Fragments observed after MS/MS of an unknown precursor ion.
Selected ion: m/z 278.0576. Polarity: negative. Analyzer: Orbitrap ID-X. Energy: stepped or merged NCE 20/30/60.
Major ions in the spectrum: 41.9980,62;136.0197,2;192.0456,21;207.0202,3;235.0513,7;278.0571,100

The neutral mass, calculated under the [M-H]- assumption, is 278.0576 + 1.0073 = 279.0649 Da.
Of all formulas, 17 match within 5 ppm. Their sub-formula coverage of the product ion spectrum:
C7H11ClFN7O2 +0.7 ppm, 100%
C8H15ClN5O2P -1.1 ppm, 97%
C12H10FN3O4 -2.4 ppm, 100%
Rather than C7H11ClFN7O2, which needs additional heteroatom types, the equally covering C12H10FN3O4 is selected (-2.4 ppm, RDBE 9).
The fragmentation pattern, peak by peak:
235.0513 C11H8FN2O3-, loss of isocyanic acid (CHNO)
192.0456 C10H7FNO2-, loss of C2H2N2O2
41.9980 CNO-, loss of C11H9FN2O3; cyanate
Which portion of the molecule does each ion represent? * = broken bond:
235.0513 *C1CC2(NC(=O)NC2=O)c2cc(F)ccc2O1
192.0456 *C1(*)CC(C(N)=O)Oc2ccc(F)cc21
The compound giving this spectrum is Fidarestat, C12H10FN3O4, SMILES NC(=O)C1CC2(NC(=O)NC2=O)c2cc(F)ccc2O1.
Identify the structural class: Azolidines / Imidazolidines
